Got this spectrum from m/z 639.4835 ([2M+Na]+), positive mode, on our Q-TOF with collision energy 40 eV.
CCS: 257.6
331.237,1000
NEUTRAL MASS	308.2464
FORMULA	C18H32N2O2
PRECURSOR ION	C36H64N4NaO4+
